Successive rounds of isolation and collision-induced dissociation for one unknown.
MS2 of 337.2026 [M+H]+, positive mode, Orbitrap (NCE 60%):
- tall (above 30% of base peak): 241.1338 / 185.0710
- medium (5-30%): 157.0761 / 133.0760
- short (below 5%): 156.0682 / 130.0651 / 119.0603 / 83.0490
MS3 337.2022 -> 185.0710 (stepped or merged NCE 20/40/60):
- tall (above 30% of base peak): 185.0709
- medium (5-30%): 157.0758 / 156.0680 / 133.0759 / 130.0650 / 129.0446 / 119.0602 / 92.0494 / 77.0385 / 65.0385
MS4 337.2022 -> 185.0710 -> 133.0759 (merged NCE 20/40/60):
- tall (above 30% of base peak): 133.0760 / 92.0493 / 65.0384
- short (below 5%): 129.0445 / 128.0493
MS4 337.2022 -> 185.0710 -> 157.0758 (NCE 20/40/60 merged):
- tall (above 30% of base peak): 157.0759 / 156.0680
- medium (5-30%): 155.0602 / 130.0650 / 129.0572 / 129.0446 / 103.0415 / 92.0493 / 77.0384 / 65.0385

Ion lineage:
C20H25N4O+ -(C9H16N2)-> C11H9N2O+ -(C3O)-> C8H9N2+
C20H25N4O+ -(C9H16N2)-> C11H9N2O+ -(CO)-> C10H9N2+
Give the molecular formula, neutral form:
C20H24N4O
Elucidated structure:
C12=C(C(=O)CC(C)(C)C1)C(c1cnn(C)c1C)Nc1ccccc1N2
